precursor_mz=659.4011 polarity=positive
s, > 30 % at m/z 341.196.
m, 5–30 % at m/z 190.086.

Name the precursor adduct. [2M+Na]+. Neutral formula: C17H26N4O2. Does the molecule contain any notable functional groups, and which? amide, pyridine, piperidine. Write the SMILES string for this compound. n1cccc(N(C)C(=O)C2CCCN(C(=O)CC)C2)c1N(C)C. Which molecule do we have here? N-[2-(dimethylamino)pyridin-3-yl]-N-methyl-1-propanoylpiperidine-3-carboxamide. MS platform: Bruker timsTOF Pro 2. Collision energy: 60 eV. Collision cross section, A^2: 256.4.
